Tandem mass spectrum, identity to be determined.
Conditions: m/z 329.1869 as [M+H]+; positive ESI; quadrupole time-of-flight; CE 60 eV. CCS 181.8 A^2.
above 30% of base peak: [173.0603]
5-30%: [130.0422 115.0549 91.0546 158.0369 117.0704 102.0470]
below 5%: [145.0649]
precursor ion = C19H25N2O3+
diagnostic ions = 91.0546 = benzyl/tropylium
formula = C19H24N2O3
groups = amide; alcohol; tertiary amine; benzene ring; pyrrolidine; furan
smiles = CCc1ccc2occ(C(=O)N3CCC(N4CCC(O)C4)C3)c2c1
